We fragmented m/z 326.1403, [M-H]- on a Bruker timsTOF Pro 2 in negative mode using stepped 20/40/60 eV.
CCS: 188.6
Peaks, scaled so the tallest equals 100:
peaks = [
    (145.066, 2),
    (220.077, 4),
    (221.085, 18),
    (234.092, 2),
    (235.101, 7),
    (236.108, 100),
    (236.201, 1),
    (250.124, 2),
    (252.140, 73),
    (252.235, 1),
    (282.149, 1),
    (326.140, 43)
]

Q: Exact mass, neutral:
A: 327.1471
Q: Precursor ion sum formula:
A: C19H20NO4-
Q: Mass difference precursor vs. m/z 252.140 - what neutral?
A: C2H2O3
Q: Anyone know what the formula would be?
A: C19H21NO4
Q: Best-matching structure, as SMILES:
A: COc1cc(C)c(-c2cncc(C3OCCC3C(=O)O)c2)cc1C
